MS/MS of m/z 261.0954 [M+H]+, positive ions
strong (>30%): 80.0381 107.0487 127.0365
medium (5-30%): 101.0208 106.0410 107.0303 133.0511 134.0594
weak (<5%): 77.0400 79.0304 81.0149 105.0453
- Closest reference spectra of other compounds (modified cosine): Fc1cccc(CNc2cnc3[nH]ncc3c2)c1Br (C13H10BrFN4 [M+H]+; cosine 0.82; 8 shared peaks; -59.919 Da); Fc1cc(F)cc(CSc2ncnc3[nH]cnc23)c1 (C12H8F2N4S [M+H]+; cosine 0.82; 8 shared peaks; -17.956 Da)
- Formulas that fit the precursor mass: C13H10F2N4 (+3.0 ppm), C8H16F3N2O2P (-7.8 ppm), C12H14F2O4 (+8.1 ppm), C12H20O2S2 (-9.0 ppm); 26 CHNOPSFCl formulas within 10 ppm
- Best-fit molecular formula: C13H10F2N4
- Assigned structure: Fc1cccc(F)c1CNc1cnc2[nH]ncc2c1
- Instrument: Bruker timsTOF Pro 2
- Which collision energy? 60 eV
- Collision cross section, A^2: 157.3
